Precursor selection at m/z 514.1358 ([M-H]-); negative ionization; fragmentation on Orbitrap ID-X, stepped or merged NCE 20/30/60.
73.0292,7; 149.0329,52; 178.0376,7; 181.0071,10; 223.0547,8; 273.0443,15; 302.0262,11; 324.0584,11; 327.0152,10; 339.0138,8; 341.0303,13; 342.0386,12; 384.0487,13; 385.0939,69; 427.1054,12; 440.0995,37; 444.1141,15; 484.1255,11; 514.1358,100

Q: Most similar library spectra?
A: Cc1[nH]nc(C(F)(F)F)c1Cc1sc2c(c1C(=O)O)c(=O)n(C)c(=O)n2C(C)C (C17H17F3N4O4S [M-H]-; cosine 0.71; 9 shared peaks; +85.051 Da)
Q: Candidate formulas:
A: C22H29Cl2FN5O2P (+2.1 ppm), C17H23FN9O7P (-2.2 ppm), C21H25Cl2F2N7O2 (+3.1 ppm), C21H24F3N5O5S (-3.8 ppm), C16H27F5N3O8P (-4.9 ppm); 231 CHNOPSFCl formulas within 5 ppm
Q: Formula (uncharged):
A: C21H24F3N5O5S
Q: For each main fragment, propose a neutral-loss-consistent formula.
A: 484.1255 C20H21F3N5O4S-; 444.1141 C20H19FN5O4S-; 427.1054 C18H18F3N4O3S-; 223.0547 C10H11N2O2S-; 149.0329 C5H4F3N2-; 73.0292 C3H5O2-
Q: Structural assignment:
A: Cc1[nH]nc(C(F)(F)F)c1Cc1sc2c(c1C(=O)N1CC(C)(O)CO1)c(=O)n(C)c(=O)n2C(C)C
